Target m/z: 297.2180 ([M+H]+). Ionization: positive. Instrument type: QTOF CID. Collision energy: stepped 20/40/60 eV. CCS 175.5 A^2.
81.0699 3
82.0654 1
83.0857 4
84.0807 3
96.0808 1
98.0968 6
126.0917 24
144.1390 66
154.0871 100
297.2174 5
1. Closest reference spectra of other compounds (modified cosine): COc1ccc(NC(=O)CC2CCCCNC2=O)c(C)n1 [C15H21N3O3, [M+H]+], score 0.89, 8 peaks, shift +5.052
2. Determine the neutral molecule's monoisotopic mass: 296.2100
3. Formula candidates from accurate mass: C16H28N2O3 (+2.5 ppm), C16H28F4 (-6.7 ppm), C16H31ClF2 (+8.4 ppm), C11H26F2N6O (-9.8 ppm); 11 CHNOPSFCl formulas within 10 ppm
4. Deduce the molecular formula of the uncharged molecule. C16H28N2O3
5. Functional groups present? amide; lactam; alcohol; piperidine
6. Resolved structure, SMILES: O=C1NCCCCC1CC(=O)N1CCC(CCCO)CC1
